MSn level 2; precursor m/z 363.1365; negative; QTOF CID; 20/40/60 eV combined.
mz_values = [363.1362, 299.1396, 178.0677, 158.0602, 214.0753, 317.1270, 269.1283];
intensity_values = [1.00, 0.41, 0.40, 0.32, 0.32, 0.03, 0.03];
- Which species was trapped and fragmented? [M-H]-
- Which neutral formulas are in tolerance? C18H21FN2O5 (+0.9 ppm), C16H26FO6P (-3.6 ppm), C14H22F6N2S (+8.2 ppm); 94 CHNOPSFCl formulas within 10 ppm
- Composition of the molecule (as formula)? C18H21FN2O5
- Structure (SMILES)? O=C(O)CN(C(=O)c1cc(N2CCCC2=O)ccc1F)C1CCOCC1
- Identified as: 2-{1-[2-fluoro-5-(2-oxopyrrolidin-1-yl)phenyl]-N-(oxan-4-yl)formamido}acetic acid
